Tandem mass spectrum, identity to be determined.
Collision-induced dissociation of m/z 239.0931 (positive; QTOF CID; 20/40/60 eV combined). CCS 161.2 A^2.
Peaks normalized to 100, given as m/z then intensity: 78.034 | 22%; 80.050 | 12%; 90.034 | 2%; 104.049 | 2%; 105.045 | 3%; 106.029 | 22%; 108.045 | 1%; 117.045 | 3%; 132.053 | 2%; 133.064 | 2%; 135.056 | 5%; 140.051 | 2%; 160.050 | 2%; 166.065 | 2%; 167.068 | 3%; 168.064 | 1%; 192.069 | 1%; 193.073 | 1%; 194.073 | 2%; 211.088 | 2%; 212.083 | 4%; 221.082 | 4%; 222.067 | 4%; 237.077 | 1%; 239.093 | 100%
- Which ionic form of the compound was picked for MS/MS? [M+H]+
- Neutral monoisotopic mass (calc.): 238.0855
- Precursor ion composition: C13H11N4O+
- The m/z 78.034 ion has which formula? C5H4N+
- For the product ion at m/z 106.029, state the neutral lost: C7H7N3
- Which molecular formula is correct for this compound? C13H10N4O
- In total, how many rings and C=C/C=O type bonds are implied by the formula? 11
- Proposed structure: O=C(Nc1ccc2cn[nH]c2c1)c1cccnc1
